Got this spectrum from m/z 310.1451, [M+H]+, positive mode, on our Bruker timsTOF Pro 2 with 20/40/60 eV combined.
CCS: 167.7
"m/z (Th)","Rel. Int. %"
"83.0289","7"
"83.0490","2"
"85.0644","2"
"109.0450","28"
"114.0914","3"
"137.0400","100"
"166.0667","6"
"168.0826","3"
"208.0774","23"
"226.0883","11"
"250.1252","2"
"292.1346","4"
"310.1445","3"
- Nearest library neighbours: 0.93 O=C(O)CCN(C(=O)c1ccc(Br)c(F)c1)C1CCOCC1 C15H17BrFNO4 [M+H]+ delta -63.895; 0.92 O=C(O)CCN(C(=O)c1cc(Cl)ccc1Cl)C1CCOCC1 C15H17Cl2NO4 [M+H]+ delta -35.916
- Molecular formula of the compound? C16H20FNO4
- Write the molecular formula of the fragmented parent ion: C16H21FNO4+
- Key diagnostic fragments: 109.0450 = fluorobenzyl
- Structure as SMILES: Cc1ccc(F)c(C(=O)N(CCC(=O)O)C2CCOCC2)c1
